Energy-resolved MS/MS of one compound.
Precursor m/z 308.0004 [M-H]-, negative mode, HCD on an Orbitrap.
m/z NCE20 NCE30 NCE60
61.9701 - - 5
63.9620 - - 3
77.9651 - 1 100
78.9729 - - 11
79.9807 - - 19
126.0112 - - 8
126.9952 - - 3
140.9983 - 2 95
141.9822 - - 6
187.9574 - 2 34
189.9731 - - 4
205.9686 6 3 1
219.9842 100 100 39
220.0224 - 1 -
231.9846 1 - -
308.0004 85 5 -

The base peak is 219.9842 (C7H7ClNO3S-) when the collision energy is low and 77.9651 (NO2S-) when it is high.
1. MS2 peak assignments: 219.9842 C7H7ClNO3S-, 187.9574 C6H3ClNO2S-, 79.9807 H2NO2S-, 78.9729 HNO2S-, 77.9651 NO2S-
2. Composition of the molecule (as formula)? C10H12ClNO6S
3. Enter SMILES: COc1cc(Cl)ccc1S(=O)(=O)NCC(O)C(=O)O
